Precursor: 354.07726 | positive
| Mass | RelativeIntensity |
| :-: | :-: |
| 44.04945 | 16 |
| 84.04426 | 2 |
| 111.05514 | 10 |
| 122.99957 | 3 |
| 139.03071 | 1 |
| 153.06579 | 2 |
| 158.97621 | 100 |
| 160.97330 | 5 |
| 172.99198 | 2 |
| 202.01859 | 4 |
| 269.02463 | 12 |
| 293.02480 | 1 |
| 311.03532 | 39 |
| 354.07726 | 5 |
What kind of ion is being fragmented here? [M+H]+. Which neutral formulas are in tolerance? C16H17Cl2N3O2 (+0.6 ppm), C10H18ClF2NO8 (+3.1 ppm), C13H16N5O3PS (-3.3 ppm); 58 CHNOPSFCl formulas within 5 ppm. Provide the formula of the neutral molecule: C16H17Cl2N3O2. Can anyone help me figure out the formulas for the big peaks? 311.03532 C14H13Cl2N2O2+, 269.02463 C12H11Cl2N2O+, 158.97621 C7H5Cl2+, 111.05514 C5H7N2O+, 44.04945 C2H6N+. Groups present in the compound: amide; primary amine; benzene ring; pyridine; aryl chloride. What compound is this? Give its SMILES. CC(N)CC(=O)Nc1ccc(=O)n(Cc2ccc(Cl)c(Cl)c2)c1. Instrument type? Orbitrap ID-X. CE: NCE 20/30/60 merged.
